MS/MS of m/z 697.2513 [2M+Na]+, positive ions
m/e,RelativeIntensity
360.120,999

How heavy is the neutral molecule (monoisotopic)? 337.1306. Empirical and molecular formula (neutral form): C15H20ClN5O2. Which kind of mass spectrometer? Bruker timsTOF Pro 2. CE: 20 eV. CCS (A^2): 253.8.
